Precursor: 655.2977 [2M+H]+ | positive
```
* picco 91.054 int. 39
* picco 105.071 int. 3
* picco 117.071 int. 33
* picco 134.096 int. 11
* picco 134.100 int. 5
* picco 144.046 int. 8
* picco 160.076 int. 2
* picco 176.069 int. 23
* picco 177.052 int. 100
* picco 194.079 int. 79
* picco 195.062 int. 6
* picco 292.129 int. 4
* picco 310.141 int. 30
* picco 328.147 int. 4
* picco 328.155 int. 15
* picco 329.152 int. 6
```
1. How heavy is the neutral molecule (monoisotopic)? 327.1444
2. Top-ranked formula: C15H17N7O2
3. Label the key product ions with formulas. 194.079 C6H8N7O+; 177.052 C6H5N6O+; 91.054 C7H7+
4. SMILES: Cc1nc(C(=O)NC(CO)Cc2ccccc2)nn1-c1nnc[nH]1
5. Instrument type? Bruker timsTOF Pro 2
6. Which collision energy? 60 eV
7. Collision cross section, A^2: 263.3
